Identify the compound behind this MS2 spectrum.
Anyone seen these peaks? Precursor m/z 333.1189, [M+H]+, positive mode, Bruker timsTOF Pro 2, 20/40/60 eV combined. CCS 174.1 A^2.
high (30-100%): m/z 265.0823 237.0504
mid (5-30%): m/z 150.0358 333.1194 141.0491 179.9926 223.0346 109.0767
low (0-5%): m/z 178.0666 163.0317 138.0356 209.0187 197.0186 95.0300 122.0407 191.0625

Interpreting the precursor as [M+H]+ gives M = 333.1189 - 1.0073, i.e. 332.1116 Da.
Formula: C16H17FN4OS, +2.7 ppm, RDBE 10 (one of 70 candidates at 10 ppm).
Fragments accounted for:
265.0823 C13H14FN2OS+, loss of C3H4N2
237.0504 C11H10FN2OS+, loss of C5H8N2
223.0346 C10H8FN2OS+, loss of C6H10N2
179.9926 C8H3FNOS+, loss of C8H15N3
Substructure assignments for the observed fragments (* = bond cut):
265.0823 *CCCSc1nc2ccc(F)cc2c(=O)n1CC
237.0504 *CSc1nc2ccc(F)cc2c(=O)n1CC
223.0346 *Sc1nc2ccc(F)cc2c(=O)n1CC
Conclusion: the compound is C(C)n1c(SCCCn2ccnc2)nc2ccc(F)cc2c1=O, formula C16H17FN4OS.
